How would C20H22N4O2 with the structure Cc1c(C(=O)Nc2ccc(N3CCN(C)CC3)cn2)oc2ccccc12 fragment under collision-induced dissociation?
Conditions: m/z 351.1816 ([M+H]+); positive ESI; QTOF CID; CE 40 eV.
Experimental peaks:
1) mass:70.0654 height:0.10 label:C4H8N+
2) mass:97.0763 height:0.12 label:C5H9N2+
3) mass:119.0499 height:0.22 label:C8H7O+
4) mass:119.0611 height:0.12 label:C7H7N2+
5) mass:133.0766 height:0.17 label:C8H9N2+
6) mass:135.0921 height:0.12 label:C8H11N2+
7) mass:148.0878 height:0.43 label:C8H10N3+
8) mass:159.0449 height:1.00 label:C10H7O2+
9) mass:161.0952 height:0.11
10) mass:162.0668 height:0.13 label:C8H8N3O+
11) mass:176.1191 height:0.37 label:C10H14N3+
12) mass:191.1297 height:0.12 label:C10H15N4+
13) mass:219.1248 height:0.17 label:C11H15N4O+
14) mass:276.1137 height:0.12 label:C17H14N3O+
15) mass:294.1237 height:0.11 label:C17H16N3O2+
16) mass:333.1710 height:0.33 label:C20H21N4O+
